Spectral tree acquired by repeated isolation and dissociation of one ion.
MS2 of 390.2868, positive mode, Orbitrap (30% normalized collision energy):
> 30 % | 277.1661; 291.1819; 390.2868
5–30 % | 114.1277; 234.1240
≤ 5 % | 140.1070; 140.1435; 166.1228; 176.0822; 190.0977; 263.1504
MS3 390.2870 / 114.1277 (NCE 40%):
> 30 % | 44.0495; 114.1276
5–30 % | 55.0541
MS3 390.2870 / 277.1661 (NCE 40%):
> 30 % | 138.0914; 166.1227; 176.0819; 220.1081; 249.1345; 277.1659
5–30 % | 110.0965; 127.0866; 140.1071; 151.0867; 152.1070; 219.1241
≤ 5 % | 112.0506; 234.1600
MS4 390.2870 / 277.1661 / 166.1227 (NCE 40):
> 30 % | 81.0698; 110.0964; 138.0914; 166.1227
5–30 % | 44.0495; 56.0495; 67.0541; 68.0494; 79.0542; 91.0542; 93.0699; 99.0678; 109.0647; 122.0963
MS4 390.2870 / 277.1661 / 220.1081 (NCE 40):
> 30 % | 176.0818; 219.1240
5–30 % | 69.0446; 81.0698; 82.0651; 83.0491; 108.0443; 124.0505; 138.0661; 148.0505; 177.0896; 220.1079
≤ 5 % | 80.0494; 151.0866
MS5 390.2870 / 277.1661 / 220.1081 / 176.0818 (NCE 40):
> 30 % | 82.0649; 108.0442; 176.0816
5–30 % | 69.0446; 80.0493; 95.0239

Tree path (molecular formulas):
C21H36N5O2+, minus C14H20N4O2 gives C7H16N+
C21H36N5O2+, minus C7H15N gives C14H21N4O2+, minus C4H5N3O gives C10H16NO+
C21H36N5O2+, minus C7H15N gives C14H21N4O2+, minus C3H7N gives C11H14N3O2+, minus C2H4O gives C9H10N3O+
Adduct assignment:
[M+H]+
Write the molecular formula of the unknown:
C21H35N5O2
SMILES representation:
COc1nccc(N2CCC(CC(=O)NCCCN3CCC(C)CC3)CC2)n1
Give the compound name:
2-[1-(2-METHOXYPYRIMIDIN-4-YL)PIPERIDIN-4-YL]-N-[3-(4-METHYLPIPERIDIN-1-YL)PROPYL]ACETAMIDE
